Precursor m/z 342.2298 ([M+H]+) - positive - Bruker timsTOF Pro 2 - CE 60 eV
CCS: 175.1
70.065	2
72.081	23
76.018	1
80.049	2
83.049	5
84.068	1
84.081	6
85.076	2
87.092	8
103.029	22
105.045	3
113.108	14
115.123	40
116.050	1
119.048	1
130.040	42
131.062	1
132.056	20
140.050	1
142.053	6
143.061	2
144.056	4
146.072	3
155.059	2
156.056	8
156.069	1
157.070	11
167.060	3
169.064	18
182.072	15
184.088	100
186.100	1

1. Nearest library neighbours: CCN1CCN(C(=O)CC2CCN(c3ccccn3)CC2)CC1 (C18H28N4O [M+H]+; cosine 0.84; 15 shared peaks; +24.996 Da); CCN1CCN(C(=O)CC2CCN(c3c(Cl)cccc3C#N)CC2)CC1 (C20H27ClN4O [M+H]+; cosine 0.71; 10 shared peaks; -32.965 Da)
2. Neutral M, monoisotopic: 341.2216
3. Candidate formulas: C19H27N5O (+2.8 ppm), C13H29F2N5O3 (-3.9 ppm), C14H33FN3O3P (-5.4 ppm), C15H33ClFN3O2 (-5.9 ppm); 17 CHNOPSFCl formulas within 10 ppm
4. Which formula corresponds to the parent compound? C19H27N5O
5. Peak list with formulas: 184.088 C11H10N3+, 130.040 C7H4N3+, 115.123 C6H15N2+, 103.029 C6H3N2+, 72.081 C4H10N+
6. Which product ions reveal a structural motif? 84.081 = tetrahydropyridinium (piperidine type)
7. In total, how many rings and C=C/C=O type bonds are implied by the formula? 9
8. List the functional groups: amide; tertiary amine; nitrile; pyridine; piperidine; piperazine
9. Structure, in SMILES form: CCN1CCN(C(=O)CC2CCN(c3ccc(C#N)nc3)CC2)CC1
